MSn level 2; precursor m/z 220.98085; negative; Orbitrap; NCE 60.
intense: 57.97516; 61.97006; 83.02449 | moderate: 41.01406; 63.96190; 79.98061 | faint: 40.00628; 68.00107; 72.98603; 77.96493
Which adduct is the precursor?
[M-H]-
Theoretical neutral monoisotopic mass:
221.9881
Can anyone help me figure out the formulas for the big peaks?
79.98061 H2NO2S-, 63.96190 O2S-, 61.97006 NOS-
Note: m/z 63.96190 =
O2S-
What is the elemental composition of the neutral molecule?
C4H6N4O3S2
Note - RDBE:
4
To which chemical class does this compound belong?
Organoheterocyclic compounds > Azoles > Thiadiazoles
Which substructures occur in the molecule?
amide, sulfonamide
Assigned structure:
CC(=O)Nc1nnc(S(N)(=O)=O)s1
Any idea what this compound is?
acetazolamide
